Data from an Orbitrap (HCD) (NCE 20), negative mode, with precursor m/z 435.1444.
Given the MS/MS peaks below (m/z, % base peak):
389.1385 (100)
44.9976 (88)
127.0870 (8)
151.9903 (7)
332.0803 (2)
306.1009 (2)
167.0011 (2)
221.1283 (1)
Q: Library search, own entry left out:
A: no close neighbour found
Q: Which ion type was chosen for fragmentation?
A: [M+HCOO]-
Q: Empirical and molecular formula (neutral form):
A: C19H23ClN4O3
Q: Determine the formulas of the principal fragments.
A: 389.1385 C19H22ClN4O3-; 151.9903 C7H3ClNO-
Q: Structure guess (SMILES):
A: n1oc2ccc(Cl)cc2c1N1CCC(C(=O)N(C)CC(=O)NC2CC2)CC1
